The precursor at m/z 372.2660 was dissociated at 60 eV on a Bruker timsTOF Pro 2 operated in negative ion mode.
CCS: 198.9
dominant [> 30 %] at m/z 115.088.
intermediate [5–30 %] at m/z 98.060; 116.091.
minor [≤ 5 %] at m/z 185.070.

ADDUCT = [M-H]-
FORMULA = C22H35N3O2
PRECURSOR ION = C22H34N3O2-
FRAGMENTS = 115.088 C5H11N2O-; 98.060 C5H8NO-
RDBE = 7
SMILES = CC(=O)NC(C(=O)NCc1ccccc1CN1CC(C)CC(C)C1)C(C)C
